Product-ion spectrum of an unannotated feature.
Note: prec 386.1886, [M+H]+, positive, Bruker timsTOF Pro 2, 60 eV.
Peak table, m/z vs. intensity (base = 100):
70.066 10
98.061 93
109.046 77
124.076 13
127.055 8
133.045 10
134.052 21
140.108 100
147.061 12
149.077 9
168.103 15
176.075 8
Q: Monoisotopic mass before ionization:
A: 385.1802
Q: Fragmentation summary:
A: 140.108 C8H14NO+, 109.046 C7H6F+, 98.061 C5H8NO+
Q: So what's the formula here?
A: C21H24FN3O3
Q: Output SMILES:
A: Cc1ccc(F)cc1C1(c2noc(C3CCC(C(=O)N4CCCC4)O3)n2)CC1
Q: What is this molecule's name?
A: 3-[1-(5-fluoro-2-methylphenyl)cyclopropyl]-5-[(2S,5R)-5-(pyrrolidine-1-carbonyl)oxolan-2-yl]-1,2,4-oxadiazole
